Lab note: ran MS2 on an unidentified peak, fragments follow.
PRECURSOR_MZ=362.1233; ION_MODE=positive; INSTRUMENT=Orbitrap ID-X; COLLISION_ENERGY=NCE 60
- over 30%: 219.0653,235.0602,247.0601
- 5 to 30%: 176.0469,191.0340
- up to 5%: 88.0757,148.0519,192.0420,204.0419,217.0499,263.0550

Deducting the [M+H]+ adduct from the precursor gives 362.1233 - 1.0073 = 361.1160 Da.
Even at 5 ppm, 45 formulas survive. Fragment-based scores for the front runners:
C16H21F2NO4S +0.2 ppm, 98%
C18H19NO7 -0.4 ppm, 100%
C10H21ClFN5O6 -1.2 ppm, 90%
C12H20N5O6P +2.5 ppm, 98%
C10H22F2N5O3PS +3.1 ppm, 100%
Parsimony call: C18H19NO7 (-0.4 ppm, RDBE 10) beats C10H22F2N5O3PS, which covers the fragments equally but needs more heteroatom kinds.
Fragment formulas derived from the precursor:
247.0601 C13H11O5+, loss of C5H9NO2
235.0602 C12H11O5+, loss of C6H9NO2
219.0653 C12H11O4+, loss of C6H9NO3
217.0499 C12H9O4+, loss of C6H11NO3
191.0340 C10H7O4+, loss of C8H13NO3
176.0469 C10H8O3+, loss of C8H12NO4
Matched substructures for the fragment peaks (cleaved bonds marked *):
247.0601 *Cc1c(C)c2cc(OC)c(O)c(C=O)c2oc1=O
235.0602 *c1c(C)c2cc(OC)c(O)c(C=O)c2oc1=O
219.0653 *Cc1c(C)c2cc(OC)c(O)c(*)c2oc1=O
Confirmed: Oc1c(OC)cc2c(C)c(CC(=O)N3CCOCC3)c(=O)oc2c1C=O (C18H19NO7).
